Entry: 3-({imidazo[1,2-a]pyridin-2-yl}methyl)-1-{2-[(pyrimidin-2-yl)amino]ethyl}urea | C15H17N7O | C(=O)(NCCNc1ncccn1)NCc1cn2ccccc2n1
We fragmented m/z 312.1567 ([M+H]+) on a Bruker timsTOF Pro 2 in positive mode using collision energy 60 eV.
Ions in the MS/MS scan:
Major [>30%]: 105.045 [C6H5N2+]; 131.061 [C8H7N2+]. Moderate [5-30%]: 78.034; 95.060; 122.072 [C6H8N3+]. Minor [<5%]: 80.050.
CCS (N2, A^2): 171.9
